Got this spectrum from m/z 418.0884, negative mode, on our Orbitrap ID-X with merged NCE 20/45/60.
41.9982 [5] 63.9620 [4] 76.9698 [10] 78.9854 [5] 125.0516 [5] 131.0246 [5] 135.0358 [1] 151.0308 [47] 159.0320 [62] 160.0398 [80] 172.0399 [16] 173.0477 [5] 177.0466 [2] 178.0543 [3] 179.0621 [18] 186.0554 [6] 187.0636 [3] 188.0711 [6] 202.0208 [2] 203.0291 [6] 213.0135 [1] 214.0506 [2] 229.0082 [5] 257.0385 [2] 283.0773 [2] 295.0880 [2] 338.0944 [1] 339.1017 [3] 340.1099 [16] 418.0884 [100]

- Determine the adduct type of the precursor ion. [M-H]-
- What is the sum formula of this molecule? C19H18FN3O5S
- What's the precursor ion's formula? C19H17FN3O5S-
- Write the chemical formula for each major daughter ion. 340.1099 C18H15FN3O3-, 203.0291 C7H8FN2O2S-, 179.0621 C9H8FN2O-, 151.0308 C7H4FN2O-, 131.0246 C7H3N2O-, 125.0516 C6H6FN2-, 78.9854 CH3O2S-, 76.9698 CHO2S-
- Which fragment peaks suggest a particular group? 41.9982 = cyanate
- Connectivity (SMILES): C(C)(C(=O)Nc1ccc(F)c(NS(C)(=O)=O)c1)N1C(=O)c2ccc(C)cc2C1=O
